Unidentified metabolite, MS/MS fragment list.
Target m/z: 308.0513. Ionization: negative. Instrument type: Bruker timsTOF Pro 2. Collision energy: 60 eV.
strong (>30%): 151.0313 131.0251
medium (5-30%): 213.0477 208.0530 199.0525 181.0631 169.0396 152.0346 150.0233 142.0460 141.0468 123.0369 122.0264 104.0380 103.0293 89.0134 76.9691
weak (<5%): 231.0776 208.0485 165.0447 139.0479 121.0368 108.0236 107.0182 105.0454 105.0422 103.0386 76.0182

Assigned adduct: [M-H]-. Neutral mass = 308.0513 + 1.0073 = 309.0586 Da.
Elemental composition C13H12FN3O3S (+0.8 ppm, RDBE 9), picked from 67 formulas within 10 ppm.
Given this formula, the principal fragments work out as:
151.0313 C7H4FN2O-, loss of C6H7NO2S
131.0251 C7H3N2O-, loss of C6H8FNO2S
104.0380 C6H4N2-, loss of C7H7FNO3S
103.0293 C6H3N2-, loss of C7H8FNO3S
76.9691 CHO2S-, loss of C12H10FN3O
Assigned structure CS(=O)(=O)Nc1cc(NC(=O)c2ccccn2)ccc1F; molecular formula C13H12FN3O3S.
